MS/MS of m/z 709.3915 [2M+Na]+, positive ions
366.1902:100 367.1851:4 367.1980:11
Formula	C18H25N5O2
Rdbe	9
Instrument	Bruker timsTOF Pro 2
Collision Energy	20 eV
Ccs	279.2
